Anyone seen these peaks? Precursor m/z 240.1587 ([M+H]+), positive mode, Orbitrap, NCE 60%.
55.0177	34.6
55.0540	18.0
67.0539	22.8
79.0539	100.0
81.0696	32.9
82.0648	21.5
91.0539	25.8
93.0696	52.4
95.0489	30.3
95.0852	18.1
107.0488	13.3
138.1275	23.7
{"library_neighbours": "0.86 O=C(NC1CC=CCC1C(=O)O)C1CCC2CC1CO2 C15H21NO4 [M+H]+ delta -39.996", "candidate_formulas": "C11H23F2NS (-2.1 ppm), C13H21NO3 (-3.0 ppm), C6H18FN7O2 (+3.4 ppm); 5 CHNOPSFCl formulas within 5 ppm", "formula": "C13H21NO3", "class": "Amino acids, peptides, and analogues", "smiles": "CCCC=CC=CCC(CC(=O)O)NC(C)=O", "name": "(5E,7E)-3-acetamidoundeca-5,7-dienoic acid"}
